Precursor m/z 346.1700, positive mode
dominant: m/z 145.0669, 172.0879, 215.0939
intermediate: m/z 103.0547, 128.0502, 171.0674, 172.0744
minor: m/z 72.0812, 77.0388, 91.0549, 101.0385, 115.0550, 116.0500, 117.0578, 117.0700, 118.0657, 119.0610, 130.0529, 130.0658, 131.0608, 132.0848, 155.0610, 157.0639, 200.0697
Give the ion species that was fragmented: [M+H]+
Which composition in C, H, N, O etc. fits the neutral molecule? C17H23N5OS
Interpreted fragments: 215.0939 C11H11N4O+, 172.0879 C10H10N3+, 172.0744 C11H10NO+, 171.0674 C9H7N4+, 128.0502 C9H6N+
Candidate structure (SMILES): CC(NC(=O)N1CCSC(C)(C)C1)c1cccc(-n2cncn2)c1
Instrument: Bruker timsTOF Pro 2
CE: 60 eV
Collision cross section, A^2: 189.0
